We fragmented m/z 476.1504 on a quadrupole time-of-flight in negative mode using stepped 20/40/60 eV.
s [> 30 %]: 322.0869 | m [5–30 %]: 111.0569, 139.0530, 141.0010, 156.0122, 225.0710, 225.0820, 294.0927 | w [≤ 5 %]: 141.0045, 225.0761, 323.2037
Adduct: [M+HCOO]-
Formula: C21H25N3O5S
Rdbe: 11
Smiles: CC(NC(=O)OCc1ccccc1)C(=O)N1CCN(S(=O)(=O)c2ccccc2)CC1
